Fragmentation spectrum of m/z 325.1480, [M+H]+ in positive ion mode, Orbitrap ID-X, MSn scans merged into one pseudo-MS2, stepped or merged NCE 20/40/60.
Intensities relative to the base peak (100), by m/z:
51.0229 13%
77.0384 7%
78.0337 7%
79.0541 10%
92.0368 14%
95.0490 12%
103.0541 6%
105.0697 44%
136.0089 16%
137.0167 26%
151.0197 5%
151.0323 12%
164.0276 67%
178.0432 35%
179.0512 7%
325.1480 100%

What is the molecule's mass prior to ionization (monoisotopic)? 324.1409
Ion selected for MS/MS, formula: C18H21N4S+
Which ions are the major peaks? 178.0432 C8H8N3S+; 164.0276 C7H6N3S+; 105.0697 C8H9+
What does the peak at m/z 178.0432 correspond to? C8H8N3S+
For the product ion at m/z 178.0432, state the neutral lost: C10H13N
Which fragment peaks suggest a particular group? 77.0384 = phenyl
Which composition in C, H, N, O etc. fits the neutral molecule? C18H20N4S
Double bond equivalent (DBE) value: 11
Substructures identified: tertiary amine, benzene ring, pyridine, piperazine, thiazole
Structure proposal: c1ccc(CCN2CCN(c3nc4cnccc4s3)CC2)cc1
Which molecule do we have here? 1-(2-phenylethyl)-4-{[1,3]thiazolo[4,5-c]pyridin-2-yl}piperazine
